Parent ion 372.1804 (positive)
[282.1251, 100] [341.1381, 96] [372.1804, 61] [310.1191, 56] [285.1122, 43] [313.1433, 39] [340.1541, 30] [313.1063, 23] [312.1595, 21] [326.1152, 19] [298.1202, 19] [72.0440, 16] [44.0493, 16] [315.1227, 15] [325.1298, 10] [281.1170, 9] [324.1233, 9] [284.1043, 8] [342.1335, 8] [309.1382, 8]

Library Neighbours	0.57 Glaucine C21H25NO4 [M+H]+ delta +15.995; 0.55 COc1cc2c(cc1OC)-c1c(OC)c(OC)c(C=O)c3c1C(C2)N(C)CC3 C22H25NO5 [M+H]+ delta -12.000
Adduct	[M+H]+
Neutral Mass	371.1733
Candidate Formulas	C21H25NO5 (-0.4 ppm), C12H27F2N7S2 (-1.7 ppm), C15H31Cl2N3O3 (-3.0 ppm); 28 CHNOPSFCl formulas within 5 ppm
Formula	C21H25NO5
Precursor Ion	C21H26NO5+
Fragments	341.1381 C20H21O5+, 310.1191 C19H18O4+, 282.1251 C18H18O3+
Neutral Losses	CH5N (methylamine) to 341.1381
Class	Hydrocarbon derivatives > Tropones
Np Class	Alkaloids / Tyrosine alkaloids
Groups	methoxy, secondary amine, benzene ring
Name	Demecolcine
Smiles	c1(=O)cc2c(ccc1OC)-c1c(cc(OC)c(OC)c1OC)CCC2NC
Main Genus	Colchicum
Instrument	Orbitrap ID-X
Collision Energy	NCE 30%
